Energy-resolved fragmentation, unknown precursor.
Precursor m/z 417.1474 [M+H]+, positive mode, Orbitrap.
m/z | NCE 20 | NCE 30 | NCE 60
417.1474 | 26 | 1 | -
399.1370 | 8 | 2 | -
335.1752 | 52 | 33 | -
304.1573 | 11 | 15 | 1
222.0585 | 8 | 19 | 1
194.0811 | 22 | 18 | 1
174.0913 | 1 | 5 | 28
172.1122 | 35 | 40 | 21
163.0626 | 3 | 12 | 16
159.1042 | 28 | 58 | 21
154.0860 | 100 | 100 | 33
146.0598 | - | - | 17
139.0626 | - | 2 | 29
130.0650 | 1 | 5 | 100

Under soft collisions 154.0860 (C8H12NO2+) leads; under hard collisions 130.0650 (C9H8N+) leads.
FORMULA	C21H24N2O5S
SMILES	CCCn1cc(S(=O)(=O)CC(=O)Nc2ccc(OC)cc2OC)c2ccccc21
